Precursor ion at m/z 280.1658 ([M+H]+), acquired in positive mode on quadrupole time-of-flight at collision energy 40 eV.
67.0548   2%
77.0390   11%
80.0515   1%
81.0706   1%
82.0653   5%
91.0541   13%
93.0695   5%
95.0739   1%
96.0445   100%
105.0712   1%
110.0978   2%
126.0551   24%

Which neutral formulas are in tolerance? C14H21N3O3 (+0.8 ppm), C13H26ClNO3 (-5.7 ppm), C14H21F4N (-8.9 ppm), C12H20F3N3O (+9.6 ppm); 11 CHNOPSFCl formulas within 10 ppm
Which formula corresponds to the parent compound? C14H21N3O3
Peak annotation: 126.0551 C6H8NO2+; 96.0445 C5H6NO+; 91.0541 C7H7+
Suggested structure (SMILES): Cc1cc(COCC(=O)NC2CC(N)C23CCC3)no1
Substance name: N-{3-aminospiro[3.3]heptan-1-yl}-2-[(5-methyl-1,2-oxazol-3-yl)methoxy]acetamide
